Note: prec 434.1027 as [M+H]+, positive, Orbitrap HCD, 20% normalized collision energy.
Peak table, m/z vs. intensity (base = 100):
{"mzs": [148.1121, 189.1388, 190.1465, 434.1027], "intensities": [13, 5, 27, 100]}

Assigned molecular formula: C20H23N3O2S3
functional_groups: aniline nitrogen, sulfonamide, benzene ring, piperazine, thiophene, thiazole
Identity: 1-(2,3-DIMETHYLPHENYL)-4-{[4-(4-METHYL-1,3-THIAZOL-2-YL)THIOPHEN-2-YL]SULFONYL}PIPERAZINE
SMILES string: Cc1csc(-c2csc(S(=O)(=O)N3CCN(c4cccc(C)c4C)CC3)c2)n1
